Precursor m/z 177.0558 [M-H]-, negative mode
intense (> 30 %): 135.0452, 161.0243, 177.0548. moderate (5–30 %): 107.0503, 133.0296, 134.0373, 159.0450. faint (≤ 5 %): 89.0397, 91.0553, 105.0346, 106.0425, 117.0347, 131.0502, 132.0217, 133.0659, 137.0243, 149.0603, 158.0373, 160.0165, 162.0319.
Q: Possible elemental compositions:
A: C10H10O3 (+0.5 ppm), C8H12F2S (+1.7 ppm)
Q: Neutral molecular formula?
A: C10H10O3
Q: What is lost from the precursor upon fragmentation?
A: H2O (water) to 159.0450
Q: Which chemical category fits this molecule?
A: Phenylpropanoids and polyketides > Cinnamic acids and derivatives
Q: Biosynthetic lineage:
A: Shikimates and Phenylpropanoids / Phenylpropanoids (C6-C3)
Q: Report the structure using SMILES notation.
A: CC(=O)C=Cc1ccc(O)c(O)c1
Q: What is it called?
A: Osmundacetone
Q: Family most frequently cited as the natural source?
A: Hymenochaetaceae
Q: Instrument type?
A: Orbitrap ID-X, MSn scans merged into one pseudo-MS2
Q: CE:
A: stepped or merged NCE 20/40/45/60
